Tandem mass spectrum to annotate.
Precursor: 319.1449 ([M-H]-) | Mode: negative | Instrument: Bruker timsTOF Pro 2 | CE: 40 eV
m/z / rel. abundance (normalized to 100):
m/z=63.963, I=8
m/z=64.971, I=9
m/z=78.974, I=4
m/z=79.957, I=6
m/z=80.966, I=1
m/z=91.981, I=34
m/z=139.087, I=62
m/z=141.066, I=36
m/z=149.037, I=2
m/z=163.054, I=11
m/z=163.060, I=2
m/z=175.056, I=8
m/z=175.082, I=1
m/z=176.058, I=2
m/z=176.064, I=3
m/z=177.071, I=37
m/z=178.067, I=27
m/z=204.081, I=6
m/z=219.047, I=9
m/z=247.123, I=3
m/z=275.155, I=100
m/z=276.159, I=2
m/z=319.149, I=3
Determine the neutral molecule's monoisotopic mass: 320.1518
Which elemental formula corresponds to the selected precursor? C12H23N4O4S-
Label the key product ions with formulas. 275.155 C11H23N4O2S-, 177.071 C6H13N2O2S-, 141.066 C6H9N2O2-, 139.087 C7H11N2O-, 91.981 CH2NO2S-
How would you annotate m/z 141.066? C6H9N2O2-
Which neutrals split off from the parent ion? CO2 (carbon dioxide) to 275.155
Which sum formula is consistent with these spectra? C12H24N4O4S
What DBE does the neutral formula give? 3
Which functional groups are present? carboxylic acid, tertiary amine, sulfonamide, piperazine
Structure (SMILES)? CC(C(=O)O)N1CCN(S(=O)(=O)N2CCN(C)CC2)CC1
